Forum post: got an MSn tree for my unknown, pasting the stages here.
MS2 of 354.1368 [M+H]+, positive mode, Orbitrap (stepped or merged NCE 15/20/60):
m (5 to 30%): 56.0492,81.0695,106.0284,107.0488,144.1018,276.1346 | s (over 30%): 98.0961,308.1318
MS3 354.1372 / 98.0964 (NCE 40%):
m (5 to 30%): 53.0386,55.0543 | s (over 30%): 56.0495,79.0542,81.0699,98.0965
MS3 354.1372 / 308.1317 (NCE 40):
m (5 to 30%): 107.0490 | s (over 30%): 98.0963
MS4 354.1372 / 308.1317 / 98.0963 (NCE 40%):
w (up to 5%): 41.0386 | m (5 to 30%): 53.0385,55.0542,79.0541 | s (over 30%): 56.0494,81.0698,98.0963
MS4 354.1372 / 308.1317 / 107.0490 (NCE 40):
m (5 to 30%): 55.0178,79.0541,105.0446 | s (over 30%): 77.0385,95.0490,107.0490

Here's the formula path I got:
C17H24NO5S+, minus C11H12O5S gives C6H12N+
C17H24NO5S+, minus CH2O2 gives C16H22NO3S+, minus C10H10O3S gives C6H12N+
C17H24NO5S+, minus CH2O2 gives C16H22NO3S+, minus C9H15NO2S gives C7H7O+
FORMULA	C17H23NO5S
SMILES	CCS(=O)(=O)c1ccc(CC(=O)NC2(C(=O)O)CCCCC2)cc1
